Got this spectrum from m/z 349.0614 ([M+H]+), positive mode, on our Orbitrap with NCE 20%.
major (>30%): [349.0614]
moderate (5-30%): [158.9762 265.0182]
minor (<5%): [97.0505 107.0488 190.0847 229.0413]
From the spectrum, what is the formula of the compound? C16H14Cl2N4O. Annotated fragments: 265.0182 C14H11Cl2O+, 158.9762 C7H5Cl2+. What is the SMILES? Clc1ccc(COc2cccc(CNc3ncn[nH]3)c2)c(Cl)c1.
